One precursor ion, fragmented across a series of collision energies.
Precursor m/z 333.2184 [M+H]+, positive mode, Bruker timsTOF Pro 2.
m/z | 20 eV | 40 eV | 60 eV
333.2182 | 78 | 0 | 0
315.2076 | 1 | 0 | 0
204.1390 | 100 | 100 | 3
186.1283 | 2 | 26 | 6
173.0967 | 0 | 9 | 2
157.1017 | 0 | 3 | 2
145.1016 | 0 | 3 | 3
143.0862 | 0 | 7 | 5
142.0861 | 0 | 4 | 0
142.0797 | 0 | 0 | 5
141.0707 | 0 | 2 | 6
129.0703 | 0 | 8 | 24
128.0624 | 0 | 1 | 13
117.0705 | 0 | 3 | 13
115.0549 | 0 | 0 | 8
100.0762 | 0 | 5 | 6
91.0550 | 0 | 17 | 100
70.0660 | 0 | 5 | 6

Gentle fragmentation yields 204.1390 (C13H18NO+) as the main ion, while stronger fragmentation makes 91.0550 (C7H7+) the main ion.
1. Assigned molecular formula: C19H28N2O3
2. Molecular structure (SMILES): O=C(CCN1CCCC1(CO)Cc1ccccc1)N1CCOCC1
3. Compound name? 3-[2-benzyl-2-(hydroxymethyl)pyrrolidin-1-yl]-1-(morpholin-4-yl)propan-1-one
